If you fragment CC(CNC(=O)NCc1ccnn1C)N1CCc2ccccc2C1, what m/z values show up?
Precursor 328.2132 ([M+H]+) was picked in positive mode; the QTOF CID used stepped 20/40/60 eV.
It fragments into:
```text
95.061  100 "C5H7N2+"
113.072  4 "C5H9N2O+"
138.067  4 "C6H8N3O+"
174.128  15 "C12H16N+"
191.155  20 "C12H19N2+"
195.125  39 "C9H15N4O+"
217.134  10 "C13H17N2O+"
328.214  45 "C18H26N5O+"
```
